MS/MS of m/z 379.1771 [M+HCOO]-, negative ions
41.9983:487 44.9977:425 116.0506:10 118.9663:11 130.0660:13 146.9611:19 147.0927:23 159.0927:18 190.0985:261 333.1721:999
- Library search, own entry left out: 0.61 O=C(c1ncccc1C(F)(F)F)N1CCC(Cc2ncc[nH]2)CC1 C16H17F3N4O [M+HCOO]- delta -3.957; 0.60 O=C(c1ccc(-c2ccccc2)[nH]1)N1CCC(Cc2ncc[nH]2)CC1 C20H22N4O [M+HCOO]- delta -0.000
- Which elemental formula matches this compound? C20H22N4O
- Formula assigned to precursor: C21H23N4O3-
- Assigned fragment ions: 333.1721 C20H21N4O-, 190.0985 C10H12N3O-, 41.9983 CNO-
- Loss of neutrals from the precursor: CH2O2 (formic acid from the adduct) to 333.1721
- What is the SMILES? O=C(NCCc1c[nH]c2ccccc12)c1ccc(NCC2CC2)nc1
- MS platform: Orbitrap ID-X, MSn scans merged into one pseudo-MS2
- Energy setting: merged NCE 15/20/40/60
